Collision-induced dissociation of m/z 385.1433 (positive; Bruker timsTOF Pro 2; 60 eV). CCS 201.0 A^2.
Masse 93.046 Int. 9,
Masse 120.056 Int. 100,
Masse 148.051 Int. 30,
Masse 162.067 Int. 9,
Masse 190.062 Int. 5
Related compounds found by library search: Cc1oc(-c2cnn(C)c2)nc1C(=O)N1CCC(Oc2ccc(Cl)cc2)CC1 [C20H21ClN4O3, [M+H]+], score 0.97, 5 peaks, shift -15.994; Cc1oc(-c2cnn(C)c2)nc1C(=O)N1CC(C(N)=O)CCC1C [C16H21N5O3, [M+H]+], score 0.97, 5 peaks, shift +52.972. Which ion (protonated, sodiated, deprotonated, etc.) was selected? [M+H]+. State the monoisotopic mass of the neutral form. 384.1353. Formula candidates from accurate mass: C20H21ClN4O2 (+1.9 ppm), C12H22ClF5N4O2 (+2.3 ppm), C17H25Cl2F3N2 (+3.5 ppm), C12H26Cl2N8S (-4.7 ppm), C20H26F2OS2 (-8.6 ppm); 128 CHNOPSFCl formulas within 10 ppm. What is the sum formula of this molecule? C20H21ClN4O2. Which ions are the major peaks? 148.051 C7H6N3O+; 120.056 C6H6N3+; 93.046 C5H5N2+. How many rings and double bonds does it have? 12. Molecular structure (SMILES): Cc1oc(-c2cnn(C)c2)nc1C(=O)N1CCC(c2ccc(Cl)cc2)CC1. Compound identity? 4-(4-chlorophenyl)-1-[5-methyl-2-(1-methyl-1H-pyrazol-4-yl)-1,3-oxazole-4-carbonyl]piperidine.
